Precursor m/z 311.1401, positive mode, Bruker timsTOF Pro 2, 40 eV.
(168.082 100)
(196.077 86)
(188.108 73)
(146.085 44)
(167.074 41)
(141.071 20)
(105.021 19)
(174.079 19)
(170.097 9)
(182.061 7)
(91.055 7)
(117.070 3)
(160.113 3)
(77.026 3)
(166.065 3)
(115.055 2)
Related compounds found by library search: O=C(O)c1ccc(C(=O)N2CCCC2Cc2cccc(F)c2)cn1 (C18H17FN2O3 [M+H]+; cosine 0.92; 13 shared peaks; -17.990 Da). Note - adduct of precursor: [M+H]+. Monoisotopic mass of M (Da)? 310.1317. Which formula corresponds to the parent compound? C18H18N2O3. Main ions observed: 188.108 C12H14NO+; 168.082 C12H10N+; 146.085 C9H10N2+; 141.071 C11H9+; 105.021 C6H3NO+. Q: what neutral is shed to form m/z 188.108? C6H5NO2. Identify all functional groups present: carboxylic acid, amide, benzene ring, pyridine, pyrrolidine. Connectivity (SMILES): c1cccc(CC2CCCN2C(=O)c2ccc(C(=O)O)nc2)c1.
